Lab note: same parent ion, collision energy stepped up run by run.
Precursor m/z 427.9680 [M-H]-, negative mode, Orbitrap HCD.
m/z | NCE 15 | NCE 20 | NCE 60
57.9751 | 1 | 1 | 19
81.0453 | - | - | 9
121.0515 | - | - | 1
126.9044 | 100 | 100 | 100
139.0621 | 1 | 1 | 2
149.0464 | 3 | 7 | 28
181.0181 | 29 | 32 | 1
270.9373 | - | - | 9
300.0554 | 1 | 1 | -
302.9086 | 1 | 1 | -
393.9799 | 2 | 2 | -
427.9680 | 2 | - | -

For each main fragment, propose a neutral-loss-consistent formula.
181.0181 C6H5N4OS-, 126.9044 I-, 57.9751 CNS-
Top-ranked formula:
C13H12IN5O2S
Molecular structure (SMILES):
C(=O)(NNC(=S)NC(=O)c1ccccc1I)c1cc(C)[nH]n1
